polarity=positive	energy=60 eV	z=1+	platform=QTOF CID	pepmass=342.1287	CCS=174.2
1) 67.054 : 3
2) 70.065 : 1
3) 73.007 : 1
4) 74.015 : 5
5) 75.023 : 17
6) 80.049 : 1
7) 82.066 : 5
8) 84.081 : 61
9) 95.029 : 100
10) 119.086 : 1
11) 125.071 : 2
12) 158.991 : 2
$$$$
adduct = [M+H]+
candidate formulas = C15H20FN3O3S (+1.4 ppm), C14H22ClF2NO4 (+2.6 ppm), C11H20FN3O8 (-5.9 ppm), C15H15N7O3 (-6.5 ppm), C17H18F3NO3 (-7.2 ppm); 65 CHNOPSFCl formulas within 10 ppm
formula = C15H20FN3O3S
fragments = 95.029 C6H4F+; 84.081 C5H10N+; 82.066 C5H8N+; 75.023 C6H3+
diagnostic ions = 84.081 = tetrahydropyridinium (piperidine type)
smiles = C=CCNC(=O)N1CCCC(NS(=O)(=O)c2cccc(F)c2)C1
